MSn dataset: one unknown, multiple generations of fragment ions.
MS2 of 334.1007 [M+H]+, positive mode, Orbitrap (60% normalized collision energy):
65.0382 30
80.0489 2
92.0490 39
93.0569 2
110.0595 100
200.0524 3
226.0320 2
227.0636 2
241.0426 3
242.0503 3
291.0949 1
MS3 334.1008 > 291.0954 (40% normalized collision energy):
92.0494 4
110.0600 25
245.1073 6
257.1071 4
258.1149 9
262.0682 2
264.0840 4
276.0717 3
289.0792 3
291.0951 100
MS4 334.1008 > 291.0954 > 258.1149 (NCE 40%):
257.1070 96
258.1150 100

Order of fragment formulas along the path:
C19H16N3OS+ -(CHNO)-> C18H15N2S+ -(HS)-> C18H14N2+
Molecular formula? C19H15N3OS
Structure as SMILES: Cc1ccc(-c2csc3c(=O)n(Cc4ccccn4)cnc23)cc1
Which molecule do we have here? 7-(4-METHYLPHENYL)-3-[(PYRIDIN-2-YL)METHYL]-3H,4H-THIENO[3,2-D]PYRIMIDIN-4-ONE
